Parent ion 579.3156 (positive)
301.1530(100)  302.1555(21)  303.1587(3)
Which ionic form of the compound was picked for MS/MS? [2M+Na]+
Molecular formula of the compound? C15H22N2O3
Product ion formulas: 301.1530 C15H22N2NaO3+
MS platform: Bruker timsTOF Pro 2
Collision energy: 40 eV
CCS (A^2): 232.5
